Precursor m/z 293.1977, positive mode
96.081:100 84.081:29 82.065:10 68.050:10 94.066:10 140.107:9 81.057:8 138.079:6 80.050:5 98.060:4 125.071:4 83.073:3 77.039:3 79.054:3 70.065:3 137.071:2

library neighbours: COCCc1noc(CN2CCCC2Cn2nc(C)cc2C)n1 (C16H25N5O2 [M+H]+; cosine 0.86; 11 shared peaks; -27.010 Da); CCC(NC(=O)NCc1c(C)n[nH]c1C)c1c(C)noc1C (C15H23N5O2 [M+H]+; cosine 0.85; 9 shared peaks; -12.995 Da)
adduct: [M+H]+
formula: C15H24N4O2
precursor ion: C15H25N4O2+
diagnostic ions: 84.081 = tetrahydropyridinium (piperidine type)
groups: amide, tertiary amine, piperidine, pyrimidine
smiles: CCC(=O)NC1CCCN(Cc2nc(O)cc(CC)n2)C1
instrument: Bruker timsTOF Pro 2
collision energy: 60 eV
ccs: 169.9
